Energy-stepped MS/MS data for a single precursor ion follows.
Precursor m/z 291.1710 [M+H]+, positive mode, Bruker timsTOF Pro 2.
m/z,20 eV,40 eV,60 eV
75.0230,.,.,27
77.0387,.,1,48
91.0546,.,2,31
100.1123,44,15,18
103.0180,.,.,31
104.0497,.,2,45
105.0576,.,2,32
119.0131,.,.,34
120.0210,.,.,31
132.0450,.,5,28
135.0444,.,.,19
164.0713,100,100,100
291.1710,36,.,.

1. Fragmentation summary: 164.0713 C9H10NO2+; 135.0444 C8H7O2+; 132.0450 C8H6NO+; 120.0210 C7H4O2+; 119.0131 C7H3O2+; 105.0576 C7H7N+; 104.0497 C7H6N+; 103.0180 C7H3O+
2. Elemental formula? C16H22N2O3
3. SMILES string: COC(=O)c1ccc(NCC(=O)N2CCCCCC2)cc1
